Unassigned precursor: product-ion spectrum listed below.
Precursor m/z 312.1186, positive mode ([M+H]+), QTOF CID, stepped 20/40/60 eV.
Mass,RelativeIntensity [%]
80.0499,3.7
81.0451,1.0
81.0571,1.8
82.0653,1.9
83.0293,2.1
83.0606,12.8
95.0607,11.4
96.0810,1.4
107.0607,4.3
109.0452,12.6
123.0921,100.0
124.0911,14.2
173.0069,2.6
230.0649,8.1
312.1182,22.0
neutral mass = 311.1104
precursor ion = C14H19FN3O2S+
fragments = 123.0921 C7H11N2+, 109.0452 C7H6F+, 83.0606 C4H7N2+
diagnostic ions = 109.0452 = fluorobenzyl
formula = C14H18FN3O2S
rdbe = 7
groups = sulfonamide; benzene ring; pyrazole; aryl fluoride
smiles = Cc1cc(F)cc(S(=O)(=O)NC(C)(C)c2cnn(C)c2)c1
